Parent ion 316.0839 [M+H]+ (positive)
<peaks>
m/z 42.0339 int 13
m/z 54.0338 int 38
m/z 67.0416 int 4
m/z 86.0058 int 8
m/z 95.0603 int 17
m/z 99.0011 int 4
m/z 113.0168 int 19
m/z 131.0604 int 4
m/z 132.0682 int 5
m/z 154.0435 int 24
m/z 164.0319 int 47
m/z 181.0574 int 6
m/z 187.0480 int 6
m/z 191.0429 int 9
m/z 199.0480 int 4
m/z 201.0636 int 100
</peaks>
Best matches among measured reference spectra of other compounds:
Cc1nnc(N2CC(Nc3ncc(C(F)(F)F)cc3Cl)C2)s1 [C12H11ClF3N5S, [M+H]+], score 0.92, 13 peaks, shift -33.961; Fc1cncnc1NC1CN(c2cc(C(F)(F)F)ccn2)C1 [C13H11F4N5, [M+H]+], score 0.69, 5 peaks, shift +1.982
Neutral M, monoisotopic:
315.0766
Neutral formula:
C12H12F3N5S
Main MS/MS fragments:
201.0636 C9H8F3N2+, 154.0435 C6H8N3S+, 113.0168 C4H5N2S+, 95.0603 C5H7N2+, 54.0338 C3H4N+
Functional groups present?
pyridine; trifluoromethyl
Give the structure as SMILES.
Cc1nnc(N2CC(Nc3ccc(C(F)(F)F)cn3)C2)s1
Instrument:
Orbitrap ID-X
CE:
NCE 60%
